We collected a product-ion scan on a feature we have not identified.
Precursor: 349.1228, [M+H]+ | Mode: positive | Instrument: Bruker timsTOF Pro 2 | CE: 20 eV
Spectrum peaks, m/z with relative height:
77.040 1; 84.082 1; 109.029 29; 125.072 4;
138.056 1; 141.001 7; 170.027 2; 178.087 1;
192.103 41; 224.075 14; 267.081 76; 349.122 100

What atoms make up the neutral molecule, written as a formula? C17H20N2O4S
Tentative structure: Cc1ccc(C(=O)N2CCCC(NS(=O)(=O)c3ccccc3)C2)o1
Q: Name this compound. N-[1-(5-methylfuran-2-carbonyl)piperidin-3-yl]benzenesulfonamide
